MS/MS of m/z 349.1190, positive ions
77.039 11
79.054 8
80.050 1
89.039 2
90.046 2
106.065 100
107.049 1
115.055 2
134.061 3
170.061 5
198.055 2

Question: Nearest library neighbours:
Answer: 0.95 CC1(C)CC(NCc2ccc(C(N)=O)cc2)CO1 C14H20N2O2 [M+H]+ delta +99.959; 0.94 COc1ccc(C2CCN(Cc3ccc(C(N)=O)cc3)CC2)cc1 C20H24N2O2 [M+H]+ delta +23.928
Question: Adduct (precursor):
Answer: [M+H]+
Question: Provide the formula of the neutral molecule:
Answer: C20H16N2O4
Question: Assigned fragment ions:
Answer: 170.061 C11H8NO+; 134.061 C8H8NO+; 106.065 C7H8N+; 79.054 C6H7+; 77.039 C6H5+
Question: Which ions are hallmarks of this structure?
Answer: 77.039 = phenyl
Question: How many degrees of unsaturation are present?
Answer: 14
Question: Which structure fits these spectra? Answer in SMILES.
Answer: NC(=O)c1ccc(COC(=O)c2cccnc2Oc2ccccc2)cc1
Question: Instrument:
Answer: Bruker timsTOF Pro 2
Question: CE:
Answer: 60 eV
Question: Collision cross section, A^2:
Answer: 183.9
